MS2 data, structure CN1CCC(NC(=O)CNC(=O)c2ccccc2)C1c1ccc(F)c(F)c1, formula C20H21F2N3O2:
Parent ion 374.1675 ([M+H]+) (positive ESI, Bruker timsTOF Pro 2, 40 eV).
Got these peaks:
> 30 %: [105.0338, 196.0939]
5–30 %: [77.0390, 134.0607, 170.0786]
≤ 5 %: [153.0521, 182.0785, 213.1203]
Collision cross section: 188.5
